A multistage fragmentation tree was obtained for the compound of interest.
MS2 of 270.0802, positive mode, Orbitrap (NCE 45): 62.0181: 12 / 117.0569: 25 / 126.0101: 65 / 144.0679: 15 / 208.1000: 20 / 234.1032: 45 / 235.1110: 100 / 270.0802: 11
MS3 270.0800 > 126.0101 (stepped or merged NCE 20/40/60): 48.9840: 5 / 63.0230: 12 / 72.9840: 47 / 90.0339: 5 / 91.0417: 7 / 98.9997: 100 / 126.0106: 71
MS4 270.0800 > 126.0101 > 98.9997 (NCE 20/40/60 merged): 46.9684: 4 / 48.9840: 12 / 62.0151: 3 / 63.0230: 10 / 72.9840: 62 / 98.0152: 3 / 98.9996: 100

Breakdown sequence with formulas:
C15H13ClN3+ -(C9H8N2)-> C6H5ClN+ -(CHN)-> C5H4Cl+
ADDUCT: [M+H]+
FORMULA: C15H12ClN3
SMILES: Clc1ccc(Nc2cccc(-c3cn[nH]c3)c2)cc1
NAME: GKI-1
